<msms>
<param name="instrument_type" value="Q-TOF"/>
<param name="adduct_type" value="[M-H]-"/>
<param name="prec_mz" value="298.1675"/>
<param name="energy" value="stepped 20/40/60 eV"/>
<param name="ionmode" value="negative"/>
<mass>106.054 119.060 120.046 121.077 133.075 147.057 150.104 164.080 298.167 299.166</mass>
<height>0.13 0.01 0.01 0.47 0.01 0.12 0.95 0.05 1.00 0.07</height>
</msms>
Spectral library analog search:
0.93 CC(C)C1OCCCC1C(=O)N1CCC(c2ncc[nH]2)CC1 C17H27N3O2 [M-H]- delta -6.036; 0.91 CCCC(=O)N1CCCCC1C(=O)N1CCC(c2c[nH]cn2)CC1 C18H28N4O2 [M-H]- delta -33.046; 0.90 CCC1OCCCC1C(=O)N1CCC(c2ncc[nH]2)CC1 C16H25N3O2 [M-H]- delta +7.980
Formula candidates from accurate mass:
C16H21N5O (+0.6 ppm), C14H26N3O2P (-5.0 ppm), C12H27ClFN3O2 (-9.4 ppm); 17 CHNOPSFCl formulas within 10 ppm
Elemental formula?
C16H21N5O
What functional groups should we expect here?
amide; piperidine; imidazole; pyrazole
SMILES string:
O=C(C1CCc2cn[nH]c2C1)N1CCC(c2c[nH]cn2)CC1
Compound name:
6-[4-(1H-imidazol-4-yl)piperidine-1-carbonyl]-4,5,6,7-tetrahydro-1H-indazole
